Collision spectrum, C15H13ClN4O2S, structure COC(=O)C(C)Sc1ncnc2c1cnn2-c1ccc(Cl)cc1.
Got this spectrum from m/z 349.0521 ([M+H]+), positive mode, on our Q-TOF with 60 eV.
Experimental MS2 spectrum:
{"peaks": {"111.0004": 43,"123.0002": 23,"150.0121": 68,"167.0510": 28,"175.0070": [82, "C7H3N4S+"],"177.0220": 21,"194.0628": 75,"202.0182": 100,"204.0335": 21,"218.9789": 59,"226.0422": 21,"227.0457": 15,"229.0296": 29,"236.0049": 15,"263.0167": [20, "C11H8ClN4S+"],"289.0327": [15, "C13H10ClN4S+"]}}
